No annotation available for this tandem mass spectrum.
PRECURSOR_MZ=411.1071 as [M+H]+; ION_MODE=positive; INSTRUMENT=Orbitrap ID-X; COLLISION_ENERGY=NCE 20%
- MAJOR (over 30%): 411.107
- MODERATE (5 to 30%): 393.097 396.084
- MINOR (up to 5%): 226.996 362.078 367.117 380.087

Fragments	396.084 C21H16O8+; 393.097 C22H17O7+; 367.117 C21H19O6+
Formula	C22H18O8
Rdbe	14
Groups	lactone; phenol; methoxy; benzene ring
Smiles	COc1cc(-c2c3c(c(O)c4cc5c(cc24)OCO5)COC3=O)cc(OC)c1OC
Name	Dehydropodophyllotoxin
